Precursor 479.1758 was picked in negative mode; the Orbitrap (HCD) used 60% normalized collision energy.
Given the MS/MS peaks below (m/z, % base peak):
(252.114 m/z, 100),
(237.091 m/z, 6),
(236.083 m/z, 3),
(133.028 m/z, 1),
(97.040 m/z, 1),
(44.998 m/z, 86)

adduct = [M+HCOO]-
formula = C24H26N4O2S
smiles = CC(C)c1ccc(-c2cc3c(=O)n(CCC(=O)NCCc4cccs4)ccn3n2)cc1
